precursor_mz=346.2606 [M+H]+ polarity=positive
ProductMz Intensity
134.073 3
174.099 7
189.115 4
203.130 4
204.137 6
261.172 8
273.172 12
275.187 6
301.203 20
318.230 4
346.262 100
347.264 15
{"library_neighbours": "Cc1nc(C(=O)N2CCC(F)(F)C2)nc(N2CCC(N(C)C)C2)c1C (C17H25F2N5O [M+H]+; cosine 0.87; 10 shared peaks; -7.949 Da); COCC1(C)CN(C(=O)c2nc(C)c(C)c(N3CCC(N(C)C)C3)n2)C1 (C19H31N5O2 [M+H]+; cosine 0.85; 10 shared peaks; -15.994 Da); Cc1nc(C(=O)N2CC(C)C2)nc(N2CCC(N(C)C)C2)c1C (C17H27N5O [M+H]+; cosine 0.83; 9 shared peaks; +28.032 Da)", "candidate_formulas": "C19H31N5O (+1.3 ppm), C16H35N5OS (-8.4 ppm), C19H36FNOS (+9.2 ppm); 9 CHNOPSFCl formulas within 10 ppm", "formula": "C19H31N5O", "fragments": "301.203 C17H25N4O+; 273.172 C15H21N4O+; 261.172 C14H21N4O+", "neutral_losses": "C2H7N (dimethylamine or ethylamine) to 301.203", "groups": "amide; tertiary amine; piperidine; pyrrolidine; pyrimidine", "smiles": "Cc1nc(C(=O)N2CCC(C)CC2)nc(N2CCC(N(C)C)C2)c1C", "instrument": "Bruker timsTOF Pro 2", "collision_energy": "stepped 20/40/60 eV", "ccs": "186.8"}
